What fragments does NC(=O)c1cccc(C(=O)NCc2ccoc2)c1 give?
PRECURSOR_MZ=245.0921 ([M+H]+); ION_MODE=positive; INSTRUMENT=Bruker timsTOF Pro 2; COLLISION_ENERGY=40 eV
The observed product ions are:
81.0336 100 C5H5O+
148.0395 43 C8H6NO2+
92.0498 25 C6H6N+
120.0447 20 C7H6NO+
103.0186 19 C7H3O+
75.0232 4 C6H3+
